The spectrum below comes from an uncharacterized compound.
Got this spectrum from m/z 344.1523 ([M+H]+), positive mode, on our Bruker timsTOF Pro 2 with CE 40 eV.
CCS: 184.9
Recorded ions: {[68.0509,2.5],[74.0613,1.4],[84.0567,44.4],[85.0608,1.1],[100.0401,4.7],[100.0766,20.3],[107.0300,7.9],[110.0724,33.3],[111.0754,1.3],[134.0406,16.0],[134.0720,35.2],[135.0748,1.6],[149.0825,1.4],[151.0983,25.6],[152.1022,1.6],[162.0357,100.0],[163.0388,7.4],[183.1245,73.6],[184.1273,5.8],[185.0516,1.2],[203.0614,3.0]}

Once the [M+H]+ adduct is accounted for, M = 344.1523 - 1.0073 = 343.1450 Da.
49 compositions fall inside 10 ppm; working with C17H18FN5O2 (+1.7 ppm; RDBE 11).
Subformula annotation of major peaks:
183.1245 C8H15N4O+, loss of C9H4FNO
162.0357 C9H5FNO+, loss of C8H14N4O
151.0983 C7H11N4+, loss of C10H8FNO2
100.0766 C5H10NO+, loss of C12H9FN4O
84.0567 C3H6N3+, loss of C14H13FN2O2
Portions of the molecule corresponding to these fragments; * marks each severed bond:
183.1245 *N1CC(OC)CC1c1nc(C)n[nH]1
162.0357 *C(=O)c1cc2cc(F)ccc2[nH]1
151.0983 *C1CC(c2nc(C)n[nH]2)N(*)C1
100.0766 *C1CC(OC)CN1*
This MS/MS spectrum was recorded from COC1CC(c2nc(C)n[nH]2)N(C(=O)c2cc3cc(F)ccc3[nH]2)C1, which has the formula C17H18FN5O2.
Chiral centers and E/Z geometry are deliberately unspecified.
